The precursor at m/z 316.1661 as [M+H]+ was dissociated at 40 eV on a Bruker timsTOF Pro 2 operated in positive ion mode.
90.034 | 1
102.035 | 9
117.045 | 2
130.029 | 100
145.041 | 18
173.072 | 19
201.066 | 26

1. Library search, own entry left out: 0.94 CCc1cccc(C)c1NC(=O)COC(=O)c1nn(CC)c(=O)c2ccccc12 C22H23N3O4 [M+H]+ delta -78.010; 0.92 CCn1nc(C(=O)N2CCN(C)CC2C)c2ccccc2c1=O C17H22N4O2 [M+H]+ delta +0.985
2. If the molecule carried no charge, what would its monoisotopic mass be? 315.1583
3. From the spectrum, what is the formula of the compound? C17H21N3O3
4. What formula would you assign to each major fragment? 201.066 C11H9N2O2+, 173.072 C10H9N2O+, 145.041 C8H5N2O+, 130.029 C8H4NO+
5. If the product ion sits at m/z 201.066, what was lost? C6H13NO
6. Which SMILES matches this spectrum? CCn1nc(C(=O)N2CCC(OC)CC2)c2ccccc2c1=O
